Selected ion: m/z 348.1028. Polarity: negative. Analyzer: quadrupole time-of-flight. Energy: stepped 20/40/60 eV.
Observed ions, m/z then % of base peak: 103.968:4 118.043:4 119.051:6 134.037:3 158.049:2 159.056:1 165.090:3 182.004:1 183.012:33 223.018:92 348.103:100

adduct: [M-H]-
formula: C16H19N3O4S
smiles: O=S(=O)(Nc1nnc(C2CCCCC2)o1)c1ccc2c(c1)CCO2
